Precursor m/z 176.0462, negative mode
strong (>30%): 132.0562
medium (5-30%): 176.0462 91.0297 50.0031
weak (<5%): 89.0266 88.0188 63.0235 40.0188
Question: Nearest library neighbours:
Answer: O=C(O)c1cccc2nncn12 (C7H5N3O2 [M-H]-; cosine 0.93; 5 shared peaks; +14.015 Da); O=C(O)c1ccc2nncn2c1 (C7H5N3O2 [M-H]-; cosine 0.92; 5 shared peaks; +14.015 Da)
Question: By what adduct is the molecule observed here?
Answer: [M-H]-
Question: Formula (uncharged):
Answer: C8H7N3O2
Question: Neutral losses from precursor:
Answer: CO2 (carbon dioxide) to 132.0562
Question: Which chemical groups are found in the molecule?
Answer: carboxylic acid, pyridine
Question: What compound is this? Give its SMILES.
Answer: Cc1nnc2ccc(C(=O)O)cn12
Question: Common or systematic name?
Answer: 3-methyl-[1,2,4]triazolo[4,3-a]pyridine-6-carboxylic acid
Question: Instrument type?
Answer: Orbitrap ID-X
Question: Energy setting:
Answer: merged NCE 15/20/60
